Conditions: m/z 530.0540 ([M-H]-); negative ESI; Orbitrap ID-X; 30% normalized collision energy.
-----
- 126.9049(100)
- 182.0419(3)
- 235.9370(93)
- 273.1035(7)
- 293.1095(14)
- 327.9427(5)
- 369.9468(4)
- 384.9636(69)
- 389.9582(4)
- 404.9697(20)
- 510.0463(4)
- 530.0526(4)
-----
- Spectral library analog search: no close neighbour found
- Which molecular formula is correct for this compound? C21H21F3IN3O2
- Major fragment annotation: 327.9427 C12H5F2IN-, 235.9370 C6H4FIN-, 126.9049 I-
- What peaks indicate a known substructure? 126.9049 = iodide
- Write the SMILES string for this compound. O=C(c1ccc(F)c(F)c1Nc1ccc(I)cc1F)N1CC(O)(C2CCCCN2)C1
- Substance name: Cobimetinib
